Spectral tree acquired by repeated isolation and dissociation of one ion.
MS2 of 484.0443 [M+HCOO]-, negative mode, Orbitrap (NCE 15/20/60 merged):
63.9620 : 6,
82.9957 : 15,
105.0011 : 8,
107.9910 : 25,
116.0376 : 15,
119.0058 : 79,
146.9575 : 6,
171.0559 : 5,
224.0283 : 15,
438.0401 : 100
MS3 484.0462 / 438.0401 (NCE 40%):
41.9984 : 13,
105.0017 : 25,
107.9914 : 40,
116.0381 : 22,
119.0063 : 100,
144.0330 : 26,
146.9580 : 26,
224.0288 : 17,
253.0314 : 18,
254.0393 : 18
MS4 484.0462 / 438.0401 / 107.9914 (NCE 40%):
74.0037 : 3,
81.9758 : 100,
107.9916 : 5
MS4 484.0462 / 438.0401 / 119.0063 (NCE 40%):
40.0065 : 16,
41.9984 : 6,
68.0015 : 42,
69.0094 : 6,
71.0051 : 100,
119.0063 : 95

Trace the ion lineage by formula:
C19H16F2N3O6S2-, minus CH2O2 gives C18H14F2N3O4S2-, minus C13H12F2N2O4S gives C5H2NS-
C19H16F2N3O6S2-, minus CH2O2 gives C18H14F2N3O4S2-, minus C15H13NO3S2 gives C3HF2N2O-
Formula: C18H15F2N3O4S2. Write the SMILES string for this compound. CC1CC(NC(=O)c2ccc(-c3noc(C(F)F)n3)cc2)c2ccsc2S1(=O)=O.
